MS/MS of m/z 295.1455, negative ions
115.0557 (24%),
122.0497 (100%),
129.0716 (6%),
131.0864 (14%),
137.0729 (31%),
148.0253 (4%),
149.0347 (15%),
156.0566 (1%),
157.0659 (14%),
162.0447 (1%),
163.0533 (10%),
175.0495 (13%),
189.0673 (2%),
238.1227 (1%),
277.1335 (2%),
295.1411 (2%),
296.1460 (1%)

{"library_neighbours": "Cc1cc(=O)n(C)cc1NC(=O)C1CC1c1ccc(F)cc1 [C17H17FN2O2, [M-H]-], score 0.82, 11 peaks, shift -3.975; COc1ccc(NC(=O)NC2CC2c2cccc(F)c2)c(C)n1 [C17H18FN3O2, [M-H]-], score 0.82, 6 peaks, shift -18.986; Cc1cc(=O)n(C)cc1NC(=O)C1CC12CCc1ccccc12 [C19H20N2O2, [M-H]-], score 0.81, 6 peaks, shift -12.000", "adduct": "[M-H]-", "neutral_mass": "296.1525", "candidate_formulas": "C18H20N2O2 (+1.0 ppm), C17H25ClO2 (-5.2 ppm), C13H26FO4P (-8.4 ppm); 24 CHNOPSFCl formulas within 10 ppm", "formula": "C18H20N2O2", "groups": "amide; benzene ring; pyridine", "name": "N-(1,4-dimethyl-6-oxo-1,6-dihydropyridin-3-yl)-2-(2-methylphenyl)cyclopropane-1-carboxamide", "smiles": "Cc1cc(=O)n(C)cc1NC(=O)C1CC1c1ccccc1C", "instrument": "Bruker timsTOF Pro 2", "collision_energy": "40 eV", "ccs": "179.7"}
